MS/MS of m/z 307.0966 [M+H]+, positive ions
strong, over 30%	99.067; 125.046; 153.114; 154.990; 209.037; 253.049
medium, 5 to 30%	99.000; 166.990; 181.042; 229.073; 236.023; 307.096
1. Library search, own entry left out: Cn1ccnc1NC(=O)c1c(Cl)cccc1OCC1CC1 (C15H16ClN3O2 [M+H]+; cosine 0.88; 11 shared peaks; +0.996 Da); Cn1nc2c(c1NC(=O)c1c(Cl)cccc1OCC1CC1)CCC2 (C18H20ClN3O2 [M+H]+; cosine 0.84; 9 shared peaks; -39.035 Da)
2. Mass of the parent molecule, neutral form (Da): 306.0884
3. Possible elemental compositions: C14H15ClN4O2 (+3.2 ppm), C10H20ClFO7 (+3.8 ppm), C12H16F6S (+5.3 ppm), C9H12F6N4O (-7.2 ppm), C10H21F2O4PS (+8.8 ppm); 64 CHNOPSFCl formulas within 10 ppm
4. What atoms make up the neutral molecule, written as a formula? C14H15ClN4O2
5. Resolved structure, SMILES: Cn1cnnc1NC(=O)c1c(Cl)cccc1OCC1CC1
6. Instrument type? Bruker timsTOF Pro 2
7. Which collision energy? 20/40/60 eV combined
